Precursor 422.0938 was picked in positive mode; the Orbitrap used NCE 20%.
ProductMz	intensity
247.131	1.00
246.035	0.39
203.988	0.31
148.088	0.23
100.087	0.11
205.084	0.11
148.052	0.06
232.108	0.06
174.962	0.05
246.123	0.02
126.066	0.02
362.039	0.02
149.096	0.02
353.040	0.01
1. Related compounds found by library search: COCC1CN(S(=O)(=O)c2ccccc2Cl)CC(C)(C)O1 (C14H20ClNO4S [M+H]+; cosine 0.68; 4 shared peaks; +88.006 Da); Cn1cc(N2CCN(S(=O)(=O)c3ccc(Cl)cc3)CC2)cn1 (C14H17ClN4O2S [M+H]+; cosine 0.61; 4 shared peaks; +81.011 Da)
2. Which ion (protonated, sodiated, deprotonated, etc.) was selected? [M+H]+
3. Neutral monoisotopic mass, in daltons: 421.0863
4. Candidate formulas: C19H20ClN3O4S (+0.5 ppm), C15H21FN3O6PS (-1.8 ppm), C19H14F3N3O5 (-4.8 ppm); 117 CHNOPSFCl formulas within 5 ppm
5. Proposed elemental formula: C19H20ClN3O4S
6. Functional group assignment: methoxy; sulfonamide; benzene ring; aryl chloride
7. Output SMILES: COc1ccc(-c2noc(CN(C(C)C)S(=O)(=O)c3ccc(Cl)cc3)n2)cc1
8. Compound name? 4-chloro-N-isopropyl-N-{[3-(4-methoxyphenyl)-1,2,4-oxadiazol-5-yl]methyl}benzenesulfonamide
